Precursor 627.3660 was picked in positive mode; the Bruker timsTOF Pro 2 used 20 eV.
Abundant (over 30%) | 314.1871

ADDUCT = [2M+H]+
FORMULA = C18H23N3O2
